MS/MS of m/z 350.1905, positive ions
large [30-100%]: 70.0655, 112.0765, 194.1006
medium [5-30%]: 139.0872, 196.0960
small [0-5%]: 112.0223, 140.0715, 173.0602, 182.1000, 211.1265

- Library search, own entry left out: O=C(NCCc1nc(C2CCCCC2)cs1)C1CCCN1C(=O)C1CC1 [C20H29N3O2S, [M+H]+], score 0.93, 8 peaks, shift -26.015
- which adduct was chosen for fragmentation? [M+H]+
- Candidate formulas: C18H27N3O2S (+2.4 ppm), C14H27N3O7 (-4.8 ppm), C13H27F4N3OS (+6.1 ppm), C15H28F5NS (-8.7 ppm), C17H26F3NO3 (-9.3 ppm); 38 CHNOPSFCl formulas within 10 ppm
- Give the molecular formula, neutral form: C18H27N3O2S
- Ion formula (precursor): C18H28N3O2S+
- Notable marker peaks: 70.0655 = pyrrolinium (proline/pyrrolidine immonium)
- Structural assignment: CC(=O)N1CCCC1C(=O)NCCc1nc(C2CCCCC2)cs1
- Instrument: Bruker timsTOF Pro 2
- Which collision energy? 40 eV
- CCS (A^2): 181.1
